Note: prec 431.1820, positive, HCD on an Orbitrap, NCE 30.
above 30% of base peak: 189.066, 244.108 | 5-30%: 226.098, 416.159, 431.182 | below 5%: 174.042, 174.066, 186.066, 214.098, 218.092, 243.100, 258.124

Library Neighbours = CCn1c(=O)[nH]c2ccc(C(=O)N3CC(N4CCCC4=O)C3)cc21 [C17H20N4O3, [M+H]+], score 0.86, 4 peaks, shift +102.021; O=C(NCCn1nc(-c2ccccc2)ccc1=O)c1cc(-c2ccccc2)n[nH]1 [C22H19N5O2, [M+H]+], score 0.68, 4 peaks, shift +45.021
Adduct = [M+H]+
Formula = C23H22N6O3
Precursor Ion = C23H23N6O3+
Fragments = 416.159 C22H20N6O3+; 244.108 C13H14N3O2+; 226.098 C13H12N3O+; 218.092 C11H12N3O2+; 189.066 C10H9N2O2+
Neutral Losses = CH3 (a methyl radical) to 416.159
Groups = amide, methoxy, benzene ring, pyridine, pyrazole
Smiles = COc1c2ccc(C(=O)N3CC(Cn4nc(-c5cccnc5)ccc4=O)C3)cc2nn1C
